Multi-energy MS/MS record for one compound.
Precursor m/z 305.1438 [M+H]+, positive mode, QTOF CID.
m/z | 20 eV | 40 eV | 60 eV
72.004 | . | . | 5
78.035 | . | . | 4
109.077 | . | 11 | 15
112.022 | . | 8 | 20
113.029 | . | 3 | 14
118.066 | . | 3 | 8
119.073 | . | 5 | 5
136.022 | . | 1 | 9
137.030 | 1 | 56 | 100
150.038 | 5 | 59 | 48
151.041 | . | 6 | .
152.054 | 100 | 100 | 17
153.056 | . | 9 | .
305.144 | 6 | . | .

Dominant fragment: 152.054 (C8H10NS+) at low energy, 137.030 (C7H7NS+) at high energy.
FRAGMENTS: 152.054 C8H10NS+, 150.038 C8H8NS+, 137.030 C7H7NS+, 113.029 C5H7NS+, 112.022 C5H6NS+, 109.077 C6H9N2+
FORMULA: C15H20N4OS
SMILES: Cc1csc(C(NC(=O)Cc2cnn(C)c2C)C2CC2)n1
NAME: N-[cyclopropyl(4-methyl-1,3-thiazol-2-yl)methyl]-2-(1,5-dimethyl-1H-pyrazol-4-yl)acetamide
